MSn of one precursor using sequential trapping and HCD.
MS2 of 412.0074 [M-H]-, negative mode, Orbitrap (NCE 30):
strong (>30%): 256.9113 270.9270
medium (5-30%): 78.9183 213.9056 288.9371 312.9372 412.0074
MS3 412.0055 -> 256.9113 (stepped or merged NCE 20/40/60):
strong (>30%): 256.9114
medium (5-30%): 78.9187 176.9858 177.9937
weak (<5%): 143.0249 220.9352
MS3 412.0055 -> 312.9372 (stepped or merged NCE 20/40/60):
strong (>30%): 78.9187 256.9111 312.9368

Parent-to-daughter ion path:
C16H16BrClN3O3- -(C8H13NO2)-> C8H3BrClN2O-
C16H16BrClN3O3- -(C5H9NO)-> C11H7BrClN2O2-
formula: C16H17BrClN3O3
class: Organoheterocyclic compounds > Diazanaphthalenes > Benzodiazines
np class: Alkaloids; Anthranilic acid alkaloids
smiles: O=c1c2cc(Cl)c(Br)cc2ncn1CC(=O)CC1NCCCC1O
name: Halofuginone
